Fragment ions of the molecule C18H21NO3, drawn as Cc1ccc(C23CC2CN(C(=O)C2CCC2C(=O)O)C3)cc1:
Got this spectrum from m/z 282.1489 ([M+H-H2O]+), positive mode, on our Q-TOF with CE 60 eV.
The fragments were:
strong (>30%): 141.0706 [C11H9+] 142.0777 [C11H10+]
medium (5-30%): 115.0544 [C9H7+] 128.0625 [C10H8+] 105.0700 [C8H9+] 129.0698 [C10H9+] 127.0547 [C10H7+] 116.0618 [C9H8+] 91.0541 [C7H7+]
weak (<5%): 77.0387 [C6H5+] 103.0544 [C8H7+] 130.0654 [C9H8N+] 79.0545 [C6H7+] 117.0703 [C9H9+]
CCS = 169.7
